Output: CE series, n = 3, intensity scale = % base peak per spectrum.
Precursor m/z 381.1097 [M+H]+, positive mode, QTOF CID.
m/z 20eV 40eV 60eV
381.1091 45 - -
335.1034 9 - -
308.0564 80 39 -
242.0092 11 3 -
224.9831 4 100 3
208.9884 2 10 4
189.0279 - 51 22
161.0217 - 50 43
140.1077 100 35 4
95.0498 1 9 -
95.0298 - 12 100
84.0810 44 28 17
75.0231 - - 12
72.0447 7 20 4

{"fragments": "308.0564 C12H13F3NO3S+; 242.0092 C7H7F3NO3S+; 224.9831 C7H4F3O3S+; 208.9884 C7H4F3O2S+; 161.0217 C7H4F3O+; 140.1077 C8H14NO+; 84.0810 C5H10N+; 75.0231 C6H3+", "formula": "C15H19F3N2O4S", "smiles": "CCNC(=O)C1(NS(=O)(=O)c2ccc(OC(F)(F)F)cc2)CCCC1", "name": "N-ethyl-1-[4-(trifluoromethoxy)benzenesulfonamido]cyclopentane-1-carboxamide"}
